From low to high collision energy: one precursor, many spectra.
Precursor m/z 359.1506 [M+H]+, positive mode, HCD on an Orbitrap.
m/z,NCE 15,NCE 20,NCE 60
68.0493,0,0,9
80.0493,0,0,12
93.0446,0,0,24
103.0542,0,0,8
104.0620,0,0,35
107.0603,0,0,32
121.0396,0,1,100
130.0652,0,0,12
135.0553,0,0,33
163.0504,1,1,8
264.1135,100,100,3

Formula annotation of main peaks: 264.1135 C16H14N3O+, 130.0652 C9H8N+, 104.0620 C8H8+, 93.0446 C5H5N2+, 80.0493 C5H6N+. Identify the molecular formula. C21H18N4O2. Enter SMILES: Nc1ncccc1-c1cc(Cc2ccc(COc3ccccn3)cc2)no1.
